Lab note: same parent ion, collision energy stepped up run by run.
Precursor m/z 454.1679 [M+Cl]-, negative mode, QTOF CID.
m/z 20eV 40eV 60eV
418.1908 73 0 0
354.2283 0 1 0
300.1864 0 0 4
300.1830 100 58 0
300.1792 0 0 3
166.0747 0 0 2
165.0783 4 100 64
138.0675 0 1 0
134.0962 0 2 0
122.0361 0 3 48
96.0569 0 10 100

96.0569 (C4H6N3-) becomes the base peak at high energy, while 300.1830 (C16H22N5O-) holds that role at low energy.
Fragments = 418.1908 C20H28N5O3S-; 300.1830 C16H22N5O-; 165.0783 C7H9N4O-; 122.0361 C5H4N3O-; 96.0569 C4H6N3-
Formula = C20H29N5O3S
Smiles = Cc1cc(NC(=O)CN(C)Cc2ccccc2N(C)C)n(C2CCS(=O)(=O)C2)n1
